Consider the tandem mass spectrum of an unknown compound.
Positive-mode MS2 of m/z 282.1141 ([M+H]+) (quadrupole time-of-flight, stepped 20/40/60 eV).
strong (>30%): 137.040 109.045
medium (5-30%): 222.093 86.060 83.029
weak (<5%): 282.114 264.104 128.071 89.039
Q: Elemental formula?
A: C14H16FNO4
Q: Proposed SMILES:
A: Cc1cc(C(=O)N2CCOCC2CC(=O)O)ccc1F
